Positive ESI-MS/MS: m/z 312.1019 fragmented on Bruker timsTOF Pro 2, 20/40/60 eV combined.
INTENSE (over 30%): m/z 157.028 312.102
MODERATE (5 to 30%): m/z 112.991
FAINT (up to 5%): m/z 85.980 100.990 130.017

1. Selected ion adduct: [M+H]+
2. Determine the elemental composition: C16H14ClN5
3. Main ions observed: 157.028 C5H6ClN4+; 112.991 C4H2ClN2+
4. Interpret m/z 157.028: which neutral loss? C11H9N
5. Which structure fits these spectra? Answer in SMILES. N#Cc1ccc(C2=CCN(c3ncnc(N)c3Cl)CC2)cc1
6. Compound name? 4-[1-(6-amino-5-chloropyrimidin-4-yl)-1,2,3,6-tetrahydropyridin-4-yl]benzonitrile
